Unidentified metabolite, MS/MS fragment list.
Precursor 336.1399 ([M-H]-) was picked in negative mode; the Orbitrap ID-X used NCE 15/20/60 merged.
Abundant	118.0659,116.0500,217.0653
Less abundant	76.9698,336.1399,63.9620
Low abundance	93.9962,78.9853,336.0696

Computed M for [M-H]-: 336.1399 + 1.0073 = 337.1472
Taking C16H23N3O3S from the 22 candidates at 5 ppm (+3.5 ppm error, RDBE 7).
Candidate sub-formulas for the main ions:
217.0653 C8H13N2O3S-, loss of C8H9N
118.0659 C8H8N-, loss of C8H14N2O3S
116.0500 C8H6N-, loss of C8H16N2O3S
76.9698 CHO2S-, loss of C15H21N3O
63.9620 O2S-, loss of C16H22N3O
Fragment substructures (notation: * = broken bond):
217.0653 *C(=O)N1CCCCC1CNS(C)(=O)=O
118.0659 *N1CCc2ccccc21
116.0500 *N1CCc2ccccc21
76.9698 *S(C)(=O)=O
Structure: CS(=O)(=O)NCC1CCCCN1C(=O)N1CCc2ccccc21 (C16H23N3O3S).
